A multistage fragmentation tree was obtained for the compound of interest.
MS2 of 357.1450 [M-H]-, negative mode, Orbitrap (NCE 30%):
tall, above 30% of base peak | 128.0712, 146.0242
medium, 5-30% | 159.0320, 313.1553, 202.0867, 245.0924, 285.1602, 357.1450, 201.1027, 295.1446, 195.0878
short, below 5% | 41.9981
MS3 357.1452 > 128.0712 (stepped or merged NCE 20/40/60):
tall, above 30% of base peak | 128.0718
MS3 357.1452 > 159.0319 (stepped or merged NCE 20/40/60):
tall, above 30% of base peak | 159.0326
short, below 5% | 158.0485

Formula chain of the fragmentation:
C19H21N2O5- -(C13H11NO3)-> C6H10NO2-
C19H21N2O5- -(C10H16NO3)-> C9H5NO2-
- What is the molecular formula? C19H22N2O5
- SMILES: CC(C)C(C(=O)N1CCC(C)(C(=O)O)C1)N1C(=O)c2ccccc2C1=O
